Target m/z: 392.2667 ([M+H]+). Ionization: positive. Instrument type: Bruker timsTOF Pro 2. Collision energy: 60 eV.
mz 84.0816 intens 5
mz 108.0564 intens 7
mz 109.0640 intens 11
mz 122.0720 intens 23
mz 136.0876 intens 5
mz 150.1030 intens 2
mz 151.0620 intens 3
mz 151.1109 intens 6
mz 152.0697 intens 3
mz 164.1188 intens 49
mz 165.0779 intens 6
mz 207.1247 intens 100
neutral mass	391.2583
formula	C20H33N5O3
diagnostic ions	84.0816 = tetrahydropyridinium (piperidine type)
smiles	O=C(NCCc1nnc2n1CCCCC2)N1CCC(OCC2CCCO2)CC1
